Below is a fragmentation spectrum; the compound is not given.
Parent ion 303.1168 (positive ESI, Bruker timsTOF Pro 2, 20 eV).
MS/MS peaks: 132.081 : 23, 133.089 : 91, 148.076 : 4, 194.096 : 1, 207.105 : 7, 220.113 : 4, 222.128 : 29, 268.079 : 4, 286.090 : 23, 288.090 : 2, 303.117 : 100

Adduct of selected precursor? [M+H]+. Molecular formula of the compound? C16H18N2O2S. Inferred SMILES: C(c1ccccc1S(N)(=O)=O)N1CCc2c(C)cccc21.
